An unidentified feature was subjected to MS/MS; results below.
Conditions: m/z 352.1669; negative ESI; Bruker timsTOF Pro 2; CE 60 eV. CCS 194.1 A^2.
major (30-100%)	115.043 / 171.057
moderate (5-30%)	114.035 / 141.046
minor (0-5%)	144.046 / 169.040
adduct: [M-H]-
neutral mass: 353.1739
precursor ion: C20H22N3O3-
fragments: 171.057 C10H7N2O-; 144.046 C9H6NO-; 141.046 C9H5N2-; 115.043 C8H5N-; 114.035 C8H4N-
formula: C20H23N3O3
rdbe: 11
groups: amide, tertiary amine, benzene ring, indole, morpholine, furan
smiles: Cc1ccc(C(CNC(=O)c2ccc3cc[nH]c3c2)N2CCOCC2)o1
